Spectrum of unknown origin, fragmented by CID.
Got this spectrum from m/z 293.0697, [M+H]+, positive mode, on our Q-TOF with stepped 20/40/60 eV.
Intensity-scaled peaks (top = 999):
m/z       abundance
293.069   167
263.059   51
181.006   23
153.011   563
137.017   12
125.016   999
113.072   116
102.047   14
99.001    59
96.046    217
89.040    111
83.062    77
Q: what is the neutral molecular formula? C14H13ClN2O3. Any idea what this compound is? 5-(5-chloro-2,3-dihydro-1-benzofuran-2-yl)-3-(oxolan-3-yl)-1,2,4-oxadiazole. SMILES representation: Clc1ccc2c(c1)CC(c1nc(C3CCOC3)no1)O2.
